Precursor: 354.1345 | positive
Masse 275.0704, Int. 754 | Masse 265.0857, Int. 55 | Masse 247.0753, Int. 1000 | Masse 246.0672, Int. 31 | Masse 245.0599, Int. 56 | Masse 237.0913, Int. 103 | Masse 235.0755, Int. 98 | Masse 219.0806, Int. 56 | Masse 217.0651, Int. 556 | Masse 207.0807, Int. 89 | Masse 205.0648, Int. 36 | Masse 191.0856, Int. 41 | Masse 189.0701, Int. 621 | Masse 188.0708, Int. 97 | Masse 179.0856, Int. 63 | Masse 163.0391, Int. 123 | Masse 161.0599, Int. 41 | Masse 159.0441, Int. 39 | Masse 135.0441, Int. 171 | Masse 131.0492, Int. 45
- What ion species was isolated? [M+H]+
- Formula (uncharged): C20H19NO5
- Give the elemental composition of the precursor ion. C20H20NO5+
- NPClassifier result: Alkaloids; Tyrosine alkaloids; Isoquinoline alkaloids
- Can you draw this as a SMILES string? CN1Cc2c(ccc3c2OCO3)C2C(O)Cc3cc4c(cc3C21)OCO4
- Which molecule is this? Chelidonine
- Which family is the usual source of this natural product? Papaveraceae
- MS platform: Orbitrap ID-X
- Collision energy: NCE 60%
